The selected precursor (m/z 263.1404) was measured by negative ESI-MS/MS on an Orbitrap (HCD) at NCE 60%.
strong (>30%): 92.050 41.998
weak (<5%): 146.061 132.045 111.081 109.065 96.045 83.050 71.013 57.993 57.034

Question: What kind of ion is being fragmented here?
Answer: [M-H]-
Question: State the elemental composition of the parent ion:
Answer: C14H19N2O3-
Question: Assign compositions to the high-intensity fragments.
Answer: 92.050 C6H6N-, 71.013 C3H3O2-, 41.998 CNO-
Question: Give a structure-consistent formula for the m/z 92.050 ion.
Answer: C6H6N-
Question: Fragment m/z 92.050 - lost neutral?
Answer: C8H13NO3
Question: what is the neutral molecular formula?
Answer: C14H20N2O3
Question: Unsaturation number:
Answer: 6
Question: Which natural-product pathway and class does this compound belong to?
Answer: Amino acids and Peptides; Small peptides; Dipeptides
Question: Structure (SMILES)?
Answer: O=C(CCCCCCC(=O)Nc1ccccc1)NO
Question: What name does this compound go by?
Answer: Vorinostat
Question: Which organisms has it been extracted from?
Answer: Humicola fuscoatra
